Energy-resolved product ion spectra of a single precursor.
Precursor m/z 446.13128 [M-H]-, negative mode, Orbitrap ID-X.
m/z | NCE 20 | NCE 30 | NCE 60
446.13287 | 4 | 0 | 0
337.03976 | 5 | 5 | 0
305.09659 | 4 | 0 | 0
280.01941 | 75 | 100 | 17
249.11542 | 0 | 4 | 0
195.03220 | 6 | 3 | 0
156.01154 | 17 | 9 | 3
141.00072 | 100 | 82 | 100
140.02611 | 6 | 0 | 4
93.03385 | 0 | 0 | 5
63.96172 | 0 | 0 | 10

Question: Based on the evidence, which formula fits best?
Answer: C22H26ClN3O3S
Question: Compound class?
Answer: Sulfanilides
Question: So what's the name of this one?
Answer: N-(4-chloro-2-methylphenyl)-N-[2-(2-cycloheptylidenehydrazino)-2-oxoethyl]benzenesulfonamide
Question: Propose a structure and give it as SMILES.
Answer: Cc1cc(Cl)ccc1N(CC(=O)NN=C1CCCCCC1)S(=O)(=O)c1ccccc1
